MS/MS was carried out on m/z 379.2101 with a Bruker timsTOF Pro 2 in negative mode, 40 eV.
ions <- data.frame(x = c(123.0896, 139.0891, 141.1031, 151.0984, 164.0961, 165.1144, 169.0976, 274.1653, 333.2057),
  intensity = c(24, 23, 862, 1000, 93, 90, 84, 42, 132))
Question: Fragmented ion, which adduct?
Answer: [M+HCOO]-
Question: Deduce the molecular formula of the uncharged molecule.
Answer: C16H26N6O2
Question: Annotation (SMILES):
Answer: CC(=O)NC1CCCN(C(=O)Cn2nnnc2C2CCCCC2)C1
